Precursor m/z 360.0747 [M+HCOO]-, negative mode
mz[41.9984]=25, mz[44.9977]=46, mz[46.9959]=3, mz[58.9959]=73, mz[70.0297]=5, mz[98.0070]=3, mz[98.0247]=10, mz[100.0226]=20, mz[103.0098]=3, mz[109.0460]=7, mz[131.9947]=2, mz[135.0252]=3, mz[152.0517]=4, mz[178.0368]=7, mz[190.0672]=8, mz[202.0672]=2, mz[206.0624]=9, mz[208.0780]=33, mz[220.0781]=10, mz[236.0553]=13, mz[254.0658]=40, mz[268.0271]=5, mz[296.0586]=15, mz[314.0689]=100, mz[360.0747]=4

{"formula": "C14H18FNO2S2", "diagnostic_ions": "41.9984 = cyanate", "smiles": "C1CSCC(O)(CNC(=O)Cc2ccc(F)cc2)CS1", "instrument": "Orbitrap ID-X, MSn scans merged into one pseudo-MS2", "collision_energy": "merged NCE 15/20/40/60"}
